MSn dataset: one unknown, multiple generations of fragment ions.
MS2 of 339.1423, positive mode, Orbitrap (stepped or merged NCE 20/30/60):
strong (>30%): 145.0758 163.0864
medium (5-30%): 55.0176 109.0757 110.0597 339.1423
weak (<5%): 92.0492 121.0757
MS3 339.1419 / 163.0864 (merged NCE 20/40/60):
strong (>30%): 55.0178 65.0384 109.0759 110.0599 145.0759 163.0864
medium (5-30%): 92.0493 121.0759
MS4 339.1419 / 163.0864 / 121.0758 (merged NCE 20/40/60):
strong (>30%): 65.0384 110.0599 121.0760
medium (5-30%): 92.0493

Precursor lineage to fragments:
C16H18F3N4O+, minus C7H7F3N2 gives C9H11N2O+, minus C2H2O gives C7H9N2+
- Which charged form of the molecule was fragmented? [M+H]+
- Which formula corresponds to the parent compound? C16H17F3N4O
- Resolved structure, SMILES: FC(F)(F)c1cc(C2CC2)n(CCC(=O)Nc2cc(C)ccn2)n1
